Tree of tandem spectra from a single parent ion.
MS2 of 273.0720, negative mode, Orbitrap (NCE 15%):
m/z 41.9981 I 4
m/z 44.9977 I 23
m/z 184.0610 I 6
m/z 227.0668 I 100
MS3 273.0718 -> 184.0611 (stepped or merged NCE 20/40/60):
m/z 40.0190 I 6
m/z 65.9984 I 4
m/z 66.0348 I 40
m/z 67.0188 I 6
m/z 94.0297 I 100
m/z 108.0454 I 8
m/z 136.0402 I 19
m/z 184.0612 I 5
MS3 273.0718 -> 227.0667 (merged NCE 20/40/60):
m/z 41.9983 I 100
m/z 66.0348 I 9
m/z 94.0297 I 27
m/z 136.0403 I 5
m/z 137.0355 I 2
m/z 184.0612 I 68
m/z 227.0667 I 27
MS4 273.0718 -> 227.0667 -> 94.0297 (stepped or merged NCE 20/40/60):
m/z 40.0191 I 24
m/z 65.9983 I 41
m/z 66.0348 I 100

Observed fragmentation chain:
C10H13N2O7- -(C2H3NO3)-> C8H10NO4-
C10H13N2O7- -(CH2O2)-> C9H11N2O5-
1. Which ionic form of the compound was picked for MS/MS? [M+HCOO]-
2. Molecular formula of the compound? C9H12N2O5
3. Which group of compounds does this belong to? Nucleosides, nucleotides, and analogues > Pyrimidine nucleosides > Pyrimidine 2-deoxyribonucleosides
4. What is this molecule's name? 2'-DEOXYURIDINE
5. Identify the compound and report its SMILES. O=c1ccn(C2CC(O)C(CO)O2)c(=O)[nH]1
6. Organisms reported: Homo sapiens, Escherichia coli
